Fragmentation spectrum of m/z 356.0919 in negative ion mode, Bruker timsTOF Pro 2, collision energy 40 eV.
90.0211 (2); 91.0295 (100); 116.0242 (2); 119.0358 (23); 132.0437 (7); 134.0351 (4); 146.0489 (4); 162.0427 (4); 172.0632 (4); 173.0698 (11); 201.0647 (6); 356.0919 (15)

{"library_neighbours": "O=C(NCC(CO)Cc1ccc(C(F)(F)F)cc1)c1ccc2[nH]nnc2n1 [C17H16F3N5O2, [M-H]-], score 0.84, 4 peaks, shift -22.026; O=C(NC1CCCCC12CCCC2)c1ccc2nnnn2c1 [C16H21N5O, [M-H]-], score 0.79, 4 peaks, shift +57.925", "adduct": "[M-H]-", "neutral_mass": "357.0993", "formula": "C17H16ClN5O2", "fragments": "172.0632 C8H6N5-, 162.0427 C6H4N5O-, 119.0358 C5H3N4-", "name": "N-{3-[(4-chlorophenyl)methyl]oxolan-3-yl}-1H-[1,2,3]triazolo[4,5-b]pyridine-5-carboxamide", "smiles": "O=C(NC1(Cc2ccc(Cl)cc2)CCOC1)c1ccc2[nH]nnc2n1"}
